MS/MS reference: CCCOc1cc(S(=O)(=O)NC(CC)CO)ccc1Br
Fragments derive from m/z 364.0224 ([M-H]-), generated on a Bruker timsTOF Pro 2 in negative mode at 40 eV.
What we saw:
- 78.9192|100
- 233.8990|36
- 289.9497|29
- 185.9313|21
- 170.9436|16
- 169.9369|15
- 291.9660|6
- 364.0252|3
- 291.9627|3
- 291.9543|3
- 77.9660|3
- 242.0476|2
CCS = 176.9
